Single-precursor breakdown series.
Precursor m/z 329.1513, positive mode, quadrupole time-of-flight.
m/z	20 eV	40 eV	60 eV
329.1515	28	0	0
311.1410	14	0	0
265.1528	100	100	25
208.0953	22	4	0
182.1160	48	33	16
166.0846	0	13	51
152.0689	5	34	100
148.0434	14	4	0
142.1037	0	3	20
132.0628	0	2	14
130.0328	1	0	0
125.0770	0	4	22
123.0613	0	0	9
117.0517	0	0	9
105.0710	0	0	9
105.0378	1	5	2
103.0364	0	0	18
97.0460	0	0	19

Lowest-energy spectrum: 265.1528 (C12H20F3N2O+) on top. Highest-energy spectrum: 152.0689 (C6H9F3N+) on top.
Q: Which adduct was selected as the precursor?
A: [M+H]+
Q: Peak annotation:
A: 311.1410 C13H22F3N2OS+, 265.1528 C12H20F3N2O+, 208.0953 C9H13F3NO+, 182.1160 C8H15F3N+, 166.0846 C7H11F3N+, 152.0689 C6H9F3N+, 148.0434 C5H10NO2S+, 142.1037 C8H13FN+
Q: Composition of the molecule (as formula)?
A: C13H23F3N2O2S
Q: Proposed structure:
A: CC(CS(C)=O)NC(=O)N1CCC(C(F)(F)F)C(C)(C)C1
